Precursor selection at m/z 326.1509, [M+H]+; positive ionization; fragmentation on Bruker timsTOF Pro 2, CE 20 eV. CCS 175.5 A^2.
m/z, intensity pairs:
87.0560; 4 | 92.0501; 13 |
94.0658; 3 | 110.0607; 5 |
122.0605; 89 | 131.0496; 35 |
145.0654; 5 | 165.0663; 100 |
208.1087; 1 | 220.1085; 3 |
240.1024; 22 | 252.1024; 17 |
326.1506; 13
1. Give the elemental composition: C18H19N3O3
2. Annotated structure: COc1ncccc1CNC(=O)N(C)Cc1cc2ccccc2o1
